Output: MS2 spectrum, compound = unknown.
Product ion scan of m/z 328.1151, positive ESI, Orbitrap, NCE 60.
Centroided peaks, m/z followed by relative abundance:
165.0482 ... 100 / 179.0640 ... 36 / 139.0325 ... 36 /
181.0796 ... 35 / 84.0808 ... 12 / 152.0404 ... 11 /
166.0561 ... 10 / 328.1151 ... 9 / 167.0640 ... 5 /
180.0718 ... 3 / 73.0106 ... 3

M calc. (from [M+H]+): 328.1151 - 1.0073 = 327.1078 Da
Taking C14H21N3O2S2 from the 31 candidates at 5 ppm (+0.9 ppm error, RDBE 6).
Taking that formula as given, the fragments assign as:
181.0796 C9H13N2S+, loss of C5H9NO2S
179.0640 C9H11N2S+, loss of C5H11NO2S
165.0482 C8H9N2S+, loss of C6H13NO2S
139.0325 C6H7N2S+, loss of C8H15NO2S
84.0808 C5H10N+, loss of C9H12N2O2S2; tetrahydropyridinium (piperidine type)
Explained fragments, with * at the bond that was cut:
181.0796 *c1c(C(C)C)nc2sc(C)cn12
179.0640 *c1c(C(C)C)nc2sc(C)cn12
139.0325 *c1nc2sc(C)cn2c1*
84.0808 *N1CCCCC1
Taken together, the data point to 1-{[2-METHYL-6-(PROPAN-2-YL)IMIDAZO[2,1-B][1,3]THIAZOL-5-YL]SULFONYL}PIPERIDINE (C14H21N3O2S2; C1CCN(S(=O)(=O)c2c(C(C)C)nc3sc(C)cn23)CC1).
